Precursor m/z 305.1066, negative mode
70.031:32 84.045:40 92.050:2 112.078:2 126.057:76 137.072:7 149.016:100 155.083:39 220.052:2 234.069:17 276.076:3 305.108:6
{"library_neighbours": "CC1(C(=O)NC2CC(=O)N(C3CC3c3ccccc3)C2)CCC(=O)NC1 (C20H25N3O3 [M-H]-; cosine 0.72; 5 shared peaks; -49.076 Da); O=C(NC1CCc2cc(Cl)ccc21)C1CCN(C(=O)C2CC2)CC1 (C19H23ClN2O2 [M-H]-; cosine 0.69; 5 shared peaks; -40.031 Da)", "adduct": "[M-H]-", "neutral_mass": "306.1135", "formula": "C16H19ClN2O2", "precursor_ion": "C16H18ClN2O2-", "rdbe": "8", "smiles": "c1ccc(Cl)c2c1C(NC(=O)C1(C)CCC(=O)NC1)CC2", "instrument": "Bruker timsTOF Pro 2", "collision_energy": "40 eV", "ccs": "173.9"}
